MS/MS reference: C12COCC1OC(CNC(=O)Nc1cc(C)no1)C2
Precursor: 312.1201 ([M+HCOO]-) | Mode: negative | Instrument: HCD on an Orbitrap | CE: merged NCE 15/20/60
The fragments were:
strong (>30%): 97.0403 266.1146
medium (5-30%): 41.9981
